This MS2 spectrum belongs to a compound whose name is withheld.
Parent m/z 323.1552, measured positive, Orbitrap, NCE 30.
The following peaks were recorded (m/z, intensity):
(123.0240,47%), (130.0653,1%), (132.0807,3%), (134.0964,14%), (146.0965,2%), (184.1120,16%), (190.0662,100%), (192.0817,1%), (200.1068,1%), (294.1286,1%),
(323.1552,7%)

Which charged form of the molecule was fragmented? [M+H]+. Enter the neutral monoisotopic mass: 322.1481. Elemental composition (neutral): C20H19FN2O. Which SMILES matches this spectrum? c1c(F)cccc1C(=O)NCC#CCN1CCc2ccccc2C1.
